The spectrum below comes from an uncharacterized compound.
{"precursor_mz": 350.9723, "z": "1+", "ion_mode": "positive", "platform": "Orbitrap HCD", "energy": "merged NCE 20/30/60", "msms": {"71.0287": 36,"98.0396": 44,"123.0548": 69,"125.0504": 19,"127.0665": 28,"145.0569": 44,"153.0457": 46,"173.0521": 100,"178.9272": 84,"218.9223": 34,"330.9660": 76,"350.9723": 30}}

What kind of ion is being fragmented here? [M+H]+
Neutral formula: C10H9BrF2N4OS
What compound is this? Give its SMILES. Cc1cc(C(F)F)nn1CC(=O)Nc1ncc(Br)s1
